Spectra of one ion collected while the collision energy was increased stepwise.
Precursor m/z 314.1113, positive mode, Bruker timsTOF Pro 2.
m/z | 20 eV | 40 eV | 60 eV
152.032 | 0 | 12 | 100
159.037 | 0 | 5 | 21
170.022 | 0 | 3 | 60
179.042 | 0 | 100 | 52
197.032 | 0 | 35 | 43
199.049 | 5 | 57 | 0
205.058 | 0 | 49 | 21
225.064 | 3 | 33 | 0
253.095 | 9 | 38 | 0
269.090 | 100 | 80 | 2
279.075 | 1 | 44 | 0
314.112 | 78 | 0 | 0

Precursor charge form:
[M+H]+
Peak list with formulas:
279.075 C14H10F3N2O+; 269.090 C13H12F3N2O+; 253.095 C13H12F3N2+; 225.064 C11H8F3N2+; 205.058 C11H7F2N2+; 199.049 C11H7N2O2+; 197.032 C9H4F3N2+; 170.022 C8H3F3N+
Anyone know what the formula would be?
C14H14F3N3O2
Give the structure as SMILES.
FC(F)(F)c1ccc(N2CCCC(O)(C(N)=O)C2)cc1C#N
